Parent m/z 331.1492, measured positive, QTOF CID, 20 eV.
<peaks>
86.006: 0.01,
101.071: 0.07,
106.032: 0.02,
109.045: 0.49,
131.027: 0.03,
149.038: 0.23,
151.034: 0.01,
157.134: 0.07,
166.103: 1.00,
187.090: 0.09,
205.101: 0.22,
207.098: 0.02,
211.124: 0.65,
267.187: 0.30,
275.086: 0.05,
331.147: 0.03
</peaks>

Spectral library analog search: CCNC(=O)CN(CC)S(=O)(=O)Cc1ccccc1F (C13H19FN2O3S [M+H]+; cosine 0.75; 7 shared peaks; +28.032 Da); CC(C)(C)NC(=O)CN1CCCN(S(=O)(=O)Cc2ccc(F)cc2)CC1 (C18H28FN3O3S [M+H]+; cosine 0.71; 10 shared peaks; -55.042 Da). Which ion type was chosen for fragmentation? [M+H]+. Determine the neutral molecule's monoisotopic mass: 330.1413. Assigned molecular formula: C15H23FN2O3S. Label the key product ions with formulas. 205.101 C8H17N2O2S+, 187.090 C8H15N2OS+, 109.045 C7H6F+. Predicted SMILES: CCN(CC(=O)NC(C)(C)C)S(=O)(=O)Cc1cccc(F)c1.
